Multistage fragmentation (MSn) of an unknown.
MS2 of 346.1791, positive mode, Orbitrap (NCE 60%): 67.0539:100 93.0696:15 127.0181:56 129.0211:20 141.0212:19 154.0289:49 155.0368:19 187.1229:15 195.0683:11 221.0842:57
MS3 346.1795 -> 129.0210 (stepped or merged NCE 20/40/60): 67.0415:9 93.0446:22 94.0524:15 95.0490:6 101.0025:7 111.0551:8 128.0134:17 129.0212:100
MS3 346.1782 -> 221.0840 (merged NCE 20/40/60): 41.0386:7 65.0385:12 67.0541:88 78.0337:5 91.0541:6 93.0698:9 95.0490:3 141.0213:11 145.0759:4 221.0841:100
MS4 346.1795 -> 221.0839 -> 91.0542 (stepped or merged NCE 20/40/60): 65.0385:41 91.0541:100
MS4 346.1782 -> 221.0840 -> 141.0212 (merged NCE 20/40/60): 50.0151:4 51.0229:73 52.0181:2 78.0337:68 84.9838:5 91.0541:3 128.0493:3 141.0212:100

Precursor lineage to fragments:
C18H25ClN5+ -(C13H19N3)-> C5H6ClN2+
C18H25ClN5+ -(C6H11N3)-> C12H14ClN2+ -(C5H7ClN2)-> C7H7+
C18H25ClN5+ -(C6H11N3)-> C12H14ClN2+ -(C6H8)-> C6H6ClN2+
Adduct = [M+H]+
Formula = C18H24ClN5
Smiles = c1nccc(N2C3CCC2CC(n2cc(C(C)(C)C)nn2)C3)c1Cl
